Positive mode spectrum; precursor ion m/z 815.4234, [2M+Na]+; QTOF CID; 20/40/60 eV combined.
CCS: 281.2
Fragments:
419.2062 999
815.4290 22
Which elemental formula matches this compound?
C22H28N4O3
Write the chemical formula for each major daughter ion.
419.2062 C22H28N4NaO3+
